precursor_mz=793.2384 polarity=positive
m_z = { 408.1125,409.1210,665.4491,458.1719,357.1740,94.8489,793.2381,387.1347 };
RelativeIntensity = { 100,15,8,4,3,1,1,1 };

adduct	[2M+Na]+
formula	C20H17F2N3O3
instrument	Bruker timsTOF Pro 2
collision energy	20 eV
ccs	272.4
